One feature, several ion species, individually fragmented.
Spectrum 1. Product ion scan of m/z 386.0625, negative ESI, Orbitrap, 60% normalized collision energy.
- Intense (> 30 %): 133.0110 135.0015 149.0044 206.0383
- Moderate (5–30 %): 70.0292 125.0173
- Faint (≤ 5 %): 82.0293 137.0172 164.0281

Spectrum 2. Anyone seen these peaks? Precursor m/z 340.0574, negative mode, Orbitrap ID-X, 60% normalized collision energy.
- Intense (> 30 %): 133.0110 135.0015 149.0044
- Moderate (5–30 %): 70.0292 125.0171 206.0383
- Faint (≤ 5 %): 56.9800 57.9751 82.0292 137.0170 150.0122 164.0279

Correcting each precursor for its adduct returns 341.0643 from 386.0625 as [M+HCOO]-, 341.0647 from 340.0574 as [M-H]-.
- Anyone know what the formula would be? C17H15N3OS2
- Assign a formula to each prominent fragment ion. from the [M+HCOO]- precursor, 206.0383 C9H8N3OS-; 149.0044 C6H3N3S-; 135.0015 C6H3N2S-; 133.0110 C8H5S-; 70.0292 C3H4NO-
- SMILES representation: CC(O)(CNc1nc2cnccc2s1)c1cc2ccccc2s1
